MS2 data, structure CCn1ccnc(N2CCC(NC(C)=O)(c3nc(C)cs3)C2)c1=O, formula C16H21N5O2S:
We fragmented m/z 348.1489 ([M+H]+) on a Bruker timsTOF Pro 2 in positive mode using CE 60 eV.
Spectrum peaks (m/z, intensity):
+++ 30-100%	144.056 [C8H6N3+], 150.038 [C8H8NS+], 162.067 [C8H8N3O+], 165.049 [C8H9N2S+]
++ 5-30%	97.040 [C4H5N2O+], 100.022 [C4H6NS+], 123.014 [C6H5NS+], 124.021 [C6H6NS+], 124.051 [C5H6N3O+], 126.037 [C6H8NS+], 138.038 [C7H8NS+], 140.054 [C7H10NS+], 190.098 [C10H12N3O+], 244.054 [C12H10N3OS+], 259.066 [C12H11N4OS+], 261.082 [C12H13N4OS+]
